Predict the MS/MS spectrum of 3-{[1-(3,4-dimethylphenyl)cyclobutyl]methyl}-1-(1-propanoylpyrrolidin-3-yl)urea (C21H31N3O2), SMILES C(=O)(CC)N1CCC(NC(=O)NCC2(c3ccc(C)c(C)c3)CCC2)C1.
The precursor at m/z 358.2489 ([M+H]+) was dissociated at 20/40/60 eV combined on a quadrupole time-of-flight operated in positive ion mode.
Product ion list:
MZ, Relative intensity, Annotation
70.0655, 19, C4H8N+
87.0921, 39, C4H11N2+
91.0546, 4, C7H7+
113.0714, 5, C5H9N2O+
119.0860, 39, C9H11+
126.0919, 3, C7H12NO+
143.1185, 100, C7H15N2O+
169.0975, 4, C8H13N2O2+
173.1330, 6, C13H17+
190.1598, 2, C13H20N+
358.2495, 27, C21H32N3O2+
CCS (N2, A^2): 185.9
